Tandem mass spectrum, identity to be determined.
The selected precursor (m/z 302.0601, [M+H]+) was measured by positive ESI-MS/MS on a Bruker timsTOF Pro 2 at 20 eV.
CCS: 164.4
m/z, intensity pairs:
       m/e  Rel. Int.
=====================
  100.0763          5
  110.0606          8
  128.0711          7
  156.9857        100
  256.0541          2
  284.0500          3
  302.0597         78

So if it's [M+H]+, the molecule itself is 302.0601 - 1.0073 = 301.0528 Da.
Of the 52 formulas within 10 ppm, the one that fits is C13H13ClFNO4 (+3.7 ppm, RDBE 7).
Breaking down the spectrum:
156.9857 C7H3ClFO+, loss of C6H11NO3
128.0711 C6H10NO2+, loss of C7H4ClFO2
100.0763 C5H10NO+, loss of C8H4ClFO3
This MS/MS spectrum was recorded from O=C(c1ccc(Cl)cc1F)N1CCC(O)(C(=O)O)CC1, which has the formula C13H13ClFNO4.
